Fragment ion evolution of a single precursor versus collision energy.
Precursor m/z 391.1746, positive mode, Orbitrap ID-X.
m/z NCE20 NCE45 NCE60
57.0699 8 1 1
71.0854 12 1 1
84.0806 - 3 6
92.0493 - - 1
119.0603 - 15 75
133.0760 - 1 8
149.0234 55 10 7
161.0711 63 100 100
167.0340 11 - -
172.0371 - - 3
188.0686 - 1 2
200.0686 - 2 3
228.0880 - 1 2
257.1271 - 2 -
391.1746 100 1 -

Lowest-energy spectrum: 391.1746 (C20H22F3N4O+) on top. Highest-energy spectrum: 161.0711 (C9H9N2O+) on top.
Ion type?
[M+H]+
Give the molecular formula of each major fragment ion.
161.0711 C9H9N2O+; 119.0603 C7H7N2+
Molecular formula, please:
C20H21F3N4O
Is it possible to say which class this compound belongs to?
Diazinanes / Piperazines
Predicted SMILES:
O=c1[nH]c2ccccc2n1CCN1CCN(c2cccc(C(F)(F)F)c2)CC1
Chemical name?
Flibanserin
